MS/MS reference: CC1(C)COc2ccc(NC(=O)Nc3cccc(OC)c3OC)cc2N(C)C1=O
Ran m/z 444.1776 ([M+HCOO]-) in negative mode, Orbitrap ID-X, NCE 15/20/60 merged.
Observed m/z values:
- dominant, 30-100%: 122.0245, 137.0479, 152.0708, 204.0901, 219.1128, 398.1713
- intermediate, 5-30%: 44.9977, 148.0276
- minor, 0-5%: 203.0827
